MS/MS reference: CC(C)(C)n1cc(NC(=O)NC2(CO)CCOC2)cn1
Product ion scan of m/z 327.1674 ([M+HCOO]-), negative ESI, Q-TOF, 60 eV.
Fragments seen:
81.0342 (999, C5H5O-), 82.0309 (104, C4H4NO-), 84.0085 (141, C3H2NO2-), 84.0451 (104, C4H6NO-), 86.0260 (64, C3H4NO2-), 107.0150 (55, C6H3O2-), 112.0376 (131), 116.0709 (83, C5H10NO2-), 138.1055 (98, C7H12N3-), 142.0510 (374, C6H8NO3-), 144.0556 (77), 163.0965 (59)
Ion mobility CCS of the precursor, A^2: 185.2
